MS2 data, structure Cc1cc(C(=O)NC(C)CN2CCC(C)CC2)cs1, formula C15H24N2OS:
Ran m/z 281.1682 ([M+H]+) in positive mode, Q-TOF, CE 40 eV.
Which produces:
97.0112 5 C5H5S+
125.0063 100 C6H5OS+
140.1443 5 C9H18N+
182.0642 63 C9H12NOS+
CCS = 169.6
